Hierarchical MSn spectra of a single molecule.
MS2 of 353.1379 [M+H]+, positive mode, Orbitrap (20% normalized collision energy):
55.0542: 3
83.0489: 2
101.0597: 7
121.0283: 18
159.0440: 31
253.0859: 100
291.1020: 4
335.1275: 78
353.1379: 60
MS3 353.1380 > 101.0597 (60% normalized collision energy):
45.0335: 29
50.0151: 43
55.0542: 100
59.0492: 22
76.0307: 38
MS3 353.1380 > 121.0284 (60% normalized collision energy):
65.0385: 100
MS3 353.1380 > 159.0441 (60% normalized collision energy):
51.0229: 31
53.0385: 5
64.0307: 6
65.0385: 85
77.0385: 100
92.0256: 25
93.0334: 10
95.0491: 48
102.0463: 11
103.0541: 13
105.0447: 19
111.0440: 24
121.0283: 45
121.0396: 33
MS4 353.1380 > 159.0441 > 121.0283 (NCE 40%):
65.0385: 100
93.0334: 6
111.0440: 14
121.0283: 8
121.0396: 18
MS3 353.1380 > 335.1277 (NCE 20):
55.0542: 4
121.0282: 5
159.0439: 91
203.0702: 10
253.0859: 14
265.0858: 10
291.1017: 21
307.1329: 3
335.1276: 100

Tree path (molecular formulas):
C21H21O5+ -(C16H12O3)-> C5H9O2+
C21H21O5+ -(C14H16O3)-> C7H5O2+
C21H21O5+ -(C11H14O3)-> C10H7O2+ -(C3H2)-> C7H5O2+
C21H21O5+ -(H2O)-> C21H19O4+
What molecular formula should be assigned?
C21H20O5
Structure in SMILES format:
C#CCOc1ccc(C(=O)c2ccc(OCCCCC(=O)O)cc2)cc1
